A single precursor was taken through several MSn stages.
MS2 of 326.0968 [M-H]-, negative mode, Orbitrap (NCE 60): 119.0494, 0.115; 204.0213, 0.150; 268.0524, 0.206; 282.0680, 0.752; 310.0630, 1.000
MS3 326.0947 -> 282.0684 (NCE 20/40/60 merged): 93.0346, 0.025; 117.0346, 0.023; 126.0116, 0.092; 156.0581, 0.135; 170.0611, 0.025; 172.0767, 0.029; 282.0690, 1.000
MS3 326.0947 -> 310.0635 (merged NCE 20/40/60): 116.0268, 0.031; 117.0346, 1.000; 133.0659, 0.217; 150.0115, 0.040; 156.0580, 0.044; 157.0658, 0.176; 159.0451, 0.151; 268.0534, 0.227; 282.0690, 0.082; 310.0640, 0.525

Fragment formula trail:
C17H16N3O2S- -(CH4)-> C16H12N3O2S-
- Formula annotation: C17H17N3O2S
- What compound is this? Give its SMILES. CC1(C)Cc2c(sc3nc(-c4ccccc4)n(N)c(=O)c23)CO1
